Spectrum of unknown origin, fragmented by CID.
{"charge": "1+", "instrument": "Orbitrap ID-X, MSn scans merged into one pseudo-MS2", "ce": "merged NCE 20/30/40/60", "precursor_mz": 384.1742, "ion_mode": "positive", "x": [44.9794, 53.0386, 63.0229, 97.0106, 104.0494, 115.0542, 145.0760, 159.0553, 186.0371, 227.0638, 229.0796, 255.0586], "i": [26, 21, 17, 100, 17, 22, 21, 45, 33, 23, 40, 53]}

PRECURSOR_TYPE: [M+H]+. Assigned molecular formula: C21H25N3O2S. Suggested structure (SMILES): Cc1nc2cc(C(=O)NC(C)C3CCCCO3)ccc2n1Cc1ccsc1. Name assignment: 2-methyl-N-[1-(oxan-2-yl)ethyl]-1-[(thiophen-3-yl)methyl]-1H-1,3-benzodiazole-5-carboxamide.
